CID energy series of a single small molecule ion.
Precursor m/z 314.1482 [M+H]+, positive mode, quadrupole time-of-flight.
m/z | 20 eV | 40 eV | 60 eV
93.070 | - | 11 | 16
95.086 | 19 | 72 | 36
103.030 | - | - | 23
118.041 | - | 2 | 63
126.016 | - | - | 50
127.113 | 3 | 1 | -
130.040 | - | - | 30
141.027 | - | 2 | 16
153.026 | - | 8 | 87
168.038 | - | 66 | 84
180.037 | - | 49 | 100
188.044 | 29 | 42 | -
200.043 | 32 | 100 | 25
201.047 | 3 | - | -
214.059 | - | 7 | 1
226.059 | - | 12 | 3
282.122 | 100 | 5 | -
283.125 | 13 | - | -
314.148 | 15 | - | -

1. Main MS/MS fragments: 282.122 C14H15F3N3+, 226.059 C10H7F3N3+, 200.043 C8H5F3N3+, 188.044 C7H5F3N3+, 153.026 C7H3F2N2+, 130.040 C7H4N3+, 95.086 C7H11+, 93.070 C7H9+
2. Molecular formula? C15H18F3N3O
3. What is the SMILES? FC(F)(F)c1ccc(C#N)c(NC2CCCCCC2OC)n1
